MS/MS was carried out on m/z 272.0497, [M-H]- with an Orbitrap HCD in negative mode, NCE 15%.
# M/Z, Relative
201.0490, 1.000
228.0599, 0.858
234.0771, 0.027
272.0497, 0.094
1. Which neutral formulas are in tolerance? C13H11N3O2S (-0.8 ppm), C11H5F2N7 (-1.7 ppm), C7H17Cl2N5S (-4.4 ppm); 19 CHNOPSFCl formulas within 5 ppm
2. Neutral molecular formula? C13H11N3O2S
3. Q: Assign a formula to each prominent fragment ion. 228.0599 C12H10N3S-
4. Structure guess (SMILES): Cc1ncsc1-c1nc2ccccc2n1CC(=O)O
